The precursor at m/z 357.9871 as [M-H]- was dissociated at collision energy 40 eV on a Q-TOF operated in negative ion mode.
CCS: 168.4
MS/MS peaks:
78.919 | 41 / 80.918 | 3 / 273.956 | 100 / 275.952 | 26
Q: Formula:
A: C12H14BrN3O3S
Q: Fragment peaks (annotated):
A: 273.956 C9H9BrNO2S-, 78.919 Br-
Q: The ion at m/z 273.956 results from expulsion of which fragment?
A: C3H4N2O
Q: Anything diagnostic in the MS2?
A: 78.919 = bromide
Q: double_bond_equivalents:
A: 7
Q: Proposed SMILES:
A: Cc1noc(C(C)NS(=O)(=O)c2ccc(Br)c(C)c2)n1
